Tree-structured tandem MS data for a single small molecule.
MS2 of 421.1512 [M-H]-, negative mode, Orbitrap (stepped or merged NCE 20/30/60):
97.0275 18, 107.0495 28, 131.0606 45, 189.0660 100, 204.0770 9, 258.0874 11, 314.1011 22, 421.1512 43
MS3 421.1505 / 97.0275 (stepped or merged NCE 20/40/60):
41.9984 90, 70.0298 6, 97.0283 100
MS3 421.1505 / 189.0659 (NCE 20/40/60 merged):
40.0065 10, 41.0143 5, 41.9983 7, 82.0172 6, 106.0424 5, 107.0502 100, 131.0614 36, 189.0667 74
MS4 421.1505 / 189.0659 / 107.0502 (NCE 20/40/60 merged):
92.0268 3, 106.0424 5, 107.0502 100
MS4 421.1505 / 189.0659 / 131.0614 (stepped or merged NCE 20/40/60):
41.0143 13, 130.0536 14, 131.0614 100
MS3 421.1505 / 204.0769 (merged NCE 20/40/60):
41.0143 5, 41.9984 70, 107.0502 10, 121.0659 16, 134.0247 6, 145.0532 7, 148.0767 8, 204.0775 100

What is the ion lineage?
C22H21N4O5-, minus C19H18NO4 gives C3H3N3O-
C22H21N4O5-, minus C12H11NO3 gives C10H10N3O2-
Elemental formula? C22H22N4O5. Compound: N-{5-[1-(4-methoxyphenyl)-5-oxopyrrolidin-3-yl]-1,3,4-oxadiazol-2-yl}-2-(4-methylphenoxy)acetamide. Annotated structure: c1cc(C)ccc1OCC(=O)Nc1nnc(C2CC(=O)N(c3ccc(OC)cc3)C2)o1.
